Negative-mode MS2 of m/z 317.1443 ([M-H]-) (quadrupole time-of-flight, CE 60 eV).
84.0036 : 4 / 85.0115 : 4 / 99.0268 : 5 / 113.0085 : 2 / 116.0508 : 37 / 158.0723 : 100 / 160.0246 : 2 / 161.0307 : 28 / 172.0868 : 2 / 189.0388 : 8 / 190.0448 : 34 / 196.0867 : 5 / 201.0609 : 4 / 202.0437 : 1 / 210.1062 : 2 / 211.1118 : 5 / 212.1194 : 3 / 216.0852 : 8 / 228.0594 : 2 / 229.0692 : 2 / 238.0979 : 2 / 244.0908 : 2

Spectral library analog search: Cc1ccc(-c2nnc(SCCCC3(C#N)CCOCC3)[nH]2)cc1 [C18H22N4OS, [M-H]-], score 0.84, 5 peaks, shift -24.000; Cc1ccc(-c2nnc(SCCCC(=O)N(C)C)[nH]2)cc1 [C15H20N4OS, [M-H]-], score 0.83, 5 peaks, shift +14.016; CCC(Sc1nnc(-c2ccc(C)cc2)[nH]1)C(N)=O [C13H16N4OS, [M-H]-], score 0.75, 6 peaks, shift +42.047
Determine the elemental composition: C16H22N4OS
Which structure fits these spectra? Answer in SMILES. Cc1ccc(-c2nnc(SC(C(=O)N(C)C)C(C)C)[nH]2)cc1
